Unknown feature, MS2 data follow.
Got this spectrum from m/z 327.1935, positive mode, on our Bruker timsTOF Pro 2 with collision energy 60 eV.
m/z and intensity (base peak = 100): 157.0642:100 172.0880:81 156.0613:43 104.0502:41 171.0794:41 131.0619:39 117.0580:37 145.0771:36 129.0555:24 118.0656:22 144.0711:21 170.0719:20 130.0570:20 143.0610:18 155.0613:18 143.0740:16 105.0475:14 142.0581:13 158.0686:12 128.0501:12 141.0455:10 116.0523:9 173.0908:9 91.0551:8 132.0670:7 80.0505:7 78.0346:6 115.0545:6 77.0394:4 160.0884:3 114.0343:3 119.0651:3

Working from [M+H]+: M = 327.1935 - 1.0073 = 326.1862 Da.
Neutral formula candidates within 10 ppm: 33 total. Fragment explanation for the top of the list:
C14H23FN6O2 -1.3 ppm, 61%
C17H22N6O +2.2 ppm, 75%
C15H27N4O2P -2.9 ppm, 60%
C9H26N8O3S +4.2 ppm, 54%
Taking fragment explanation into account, C17H22N6O ranks highest (+2.2 ppm; RDBE 10).
Assign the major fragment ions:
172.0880 C10H10N3+, loss of C7H13N3O
170.0719 C10H8N3+, loss of C7H15N3O
143.0610 C9H7N2+, loss of C8H16N4O
131.0619 C8H7N2+, loss of C9H16N4O
104.0502 C7H6N+, loss of C10H17N5O
Putative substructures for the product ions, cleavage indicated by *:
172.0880 *Cc1cn(C)nc1-c1ccncc1
170.0719 *Cc1cn(C)nc1-c1ccncc1
Conclusion: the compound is CN1C(=O)NC2CN(Cc3cn(C)nc3-c3ccncc3)CCC21, formula C17H22N6O.
